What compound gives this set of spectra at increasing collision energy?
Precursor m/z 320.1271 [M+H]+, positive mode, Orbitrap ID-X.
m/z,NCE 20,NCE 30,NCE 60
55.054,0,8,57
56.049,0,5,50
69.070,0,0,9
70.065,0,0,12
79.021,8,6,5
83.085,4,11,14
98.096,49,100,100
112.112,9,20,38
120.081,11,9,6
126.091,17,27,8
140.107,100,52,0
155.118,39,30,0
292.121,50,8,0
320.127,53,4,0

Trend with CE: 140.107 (C8H14NO+) dominant early, 98.096 (C6H12N+) dominant late.
FRAGMENTS	140.107 C8H14NO+; 126.091 C7H12NO+; 120.081 C8H10N+; 112.112 C7H14N+; 98.096 C6H12N+; 83.085 C6H11+; 70.065 C4H8N+; 56.049 C3H6N+
FORMULA	C15H18ClN5O
SMILES	CC1CCN(C(=O)Cn2nnnc2-c2ccc(Cl)cc2)CC1
